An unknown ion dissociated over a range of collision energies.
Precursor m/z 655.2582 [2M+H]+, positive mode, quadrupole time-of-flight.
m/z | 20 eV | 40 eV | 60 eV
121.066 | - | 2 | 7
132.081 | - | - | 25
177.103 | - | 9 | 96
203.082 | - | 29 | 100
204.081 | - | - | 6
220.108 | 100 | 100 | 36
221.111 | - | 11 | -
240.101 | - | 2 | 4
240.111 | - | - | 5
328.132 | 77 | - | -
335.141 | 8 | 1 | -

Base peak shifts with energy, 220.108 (C11H14N3O2+) first, then 203.082 (C11H11N2O2+) at the top of the ramp.
Deduce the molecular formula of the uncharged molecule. C14H21N3O4S. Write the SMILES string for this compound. CC(Nc1ccc(CS(=O)(=O)C(C)C)cc1)C(=O)NC(N)=O.
